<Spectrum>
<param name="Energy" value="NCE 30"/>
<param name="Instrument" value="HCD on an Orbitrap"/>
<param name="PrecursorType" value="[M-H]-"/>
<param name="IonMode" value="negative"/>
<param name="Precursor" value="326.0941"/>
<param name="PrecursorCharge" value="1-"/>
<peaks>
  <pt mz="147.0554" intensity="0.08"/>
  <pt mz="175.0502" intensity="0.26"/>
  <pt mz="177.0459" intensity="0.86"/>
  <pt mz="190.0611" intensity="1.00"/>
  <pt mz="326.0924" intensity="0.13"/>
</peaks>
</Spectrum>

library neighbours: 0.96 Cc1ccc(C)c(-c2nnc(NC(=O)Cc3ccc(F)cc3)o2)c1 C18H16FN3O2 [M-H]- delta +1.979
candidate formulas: C13H18F4NO2P (+0.8 ppm), C9H15F6N3O3 (-1.2 ppm), C17H14FN3O3 (-1.7 ppm), C17H17ClF3N (+3.7 ppm), C10H20ClFN5O2P (-4.1 ppm); 32 CHNOPSFCl formulas within 5 ppm
formula: C17H14FN3O3
precursor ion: C17H13FN3O3-
fragments: 190.0611 C9H8N3O2-; 175.0502 C9H7N2O2-; 147.0554 C8H7N2O-
rdbe: 12
smiles: COc1cccc(-c2nnc(NC(=O)Cc3ccc(F)cc3)o2)c1
